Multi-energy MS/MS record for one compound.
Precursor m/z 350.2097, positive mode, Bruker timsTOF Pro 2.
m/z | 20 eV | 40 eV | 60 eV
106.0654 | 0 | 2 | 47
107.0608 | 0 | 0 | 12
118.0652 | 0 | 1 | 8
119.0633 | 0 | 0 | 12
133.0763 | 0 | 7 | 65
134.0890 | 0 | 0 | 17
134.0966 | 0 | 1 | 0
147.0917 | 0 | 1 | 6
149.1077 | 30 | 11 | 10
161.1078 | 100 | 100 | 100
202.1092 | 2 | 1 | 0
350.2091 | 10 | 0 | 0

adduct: [M+H]+
fragments: 161.1078 C10H13N2+; 149.1077 C9H13N2+; 133.0763 C8H9N2+; 107.0608 C6H7N2+
formula: C19H23N7
name: 6-(3,5-dimethyl-1H-pyrazol-1-yl)-N-{[6-(pyrrolidin-1-yl)pyridin-3-yl]methyl}pyrazin-2-amine
smiles: Cc1cc(C)n(-c2cncc(NCc3ccc(N4CCCC4)nc3)n2)n1
